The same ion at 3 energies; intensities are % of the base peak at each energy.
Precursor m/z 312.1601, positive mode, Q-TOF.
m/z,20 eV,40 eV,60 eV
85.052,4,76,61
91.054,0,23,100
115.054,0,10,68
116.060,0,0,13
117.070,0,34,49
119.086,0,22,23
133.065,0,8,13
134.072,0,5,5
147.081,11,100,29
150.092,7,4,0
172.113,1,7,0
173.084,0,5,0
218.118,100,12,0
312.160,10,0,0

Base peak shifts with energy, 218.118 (C13H16NO2+) first, then 91.054 (C7H7+) at the top of the ramp.
1. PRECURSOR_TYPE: [M+H]+
2. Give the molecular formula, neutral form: C19H21NO3
3. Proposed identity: 2-(2,3-dihydro-1H-inden-5-yloxy)-N-(2-phenoxyethyl)acetamide
4. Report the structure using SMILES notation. O=C(COc1ccc2c(c1)CCC2)NCCOc1ccccc1
